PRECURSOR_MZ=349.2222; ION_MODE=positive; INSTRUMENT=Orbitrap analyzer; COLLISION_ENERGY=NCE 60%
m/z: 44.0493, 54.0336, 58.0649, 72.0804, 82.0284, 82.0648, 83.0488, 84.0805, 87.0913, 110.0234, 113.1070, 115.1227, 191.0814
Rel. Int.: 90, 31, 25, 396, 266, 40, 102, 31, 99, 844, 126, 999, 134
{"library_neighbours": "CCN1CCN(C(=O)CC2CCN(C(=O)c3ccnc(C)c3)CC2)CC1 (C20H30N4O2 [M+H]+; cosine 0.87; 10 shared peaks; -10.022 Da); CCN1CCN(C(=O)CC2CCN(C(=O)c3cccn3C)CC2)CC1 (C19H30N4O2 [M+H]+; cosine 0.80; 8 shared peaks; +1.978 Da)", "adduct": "[M+H]+", "neutral_mass": "348.2161", "formula": "C18H28N4O3", "precursor_ion": "C18H29N4O3+", "smiles": "CCN1CCN(C(=O)CC2CCN(C(=O)c3ocnc3C)CC2)CC1"}
